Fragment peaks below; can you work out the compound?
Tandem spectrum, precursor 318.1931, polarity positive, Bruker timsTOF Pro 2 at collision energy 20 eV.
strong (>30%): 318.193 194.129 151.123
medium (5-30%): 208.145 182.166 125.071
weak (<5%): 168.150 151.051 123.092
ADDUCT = [M+H]+
FORMULA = C16H23N5O2
SMILES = COc1ncccc1NC(=O)NC(C)Cc1c(C)nn(C)c1C
